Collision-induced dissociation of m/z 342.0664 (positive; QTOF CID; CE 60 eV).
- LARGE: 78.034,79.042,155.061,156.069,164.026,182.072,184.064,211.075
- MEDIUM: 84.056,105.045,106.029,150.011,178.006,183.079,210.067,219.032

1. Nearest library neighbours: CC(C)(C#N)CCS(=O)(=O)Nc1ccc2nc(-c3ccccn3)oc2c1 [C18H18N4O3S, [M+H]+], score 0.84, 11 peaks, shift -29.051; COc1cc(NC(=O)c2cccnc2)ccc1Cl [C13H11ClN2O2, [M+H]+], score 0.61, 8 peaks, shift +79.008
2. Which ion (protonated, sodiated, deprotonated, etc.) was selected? [M+H]+
3. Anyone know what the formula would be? C15H11N5O3S
4. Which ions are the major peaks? 182.072 C11H8N3+; 79.042 C5H5N+; 78.034 C5H4N+
5. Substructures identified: aniline nitrogen; sulfonamide; benzene ring; pyridine; imidazole
6. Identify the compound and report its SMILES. O=S(=O)(Nc1ccc2nc(-c3ccccn3)oc2c1)c1c[nH]cn1
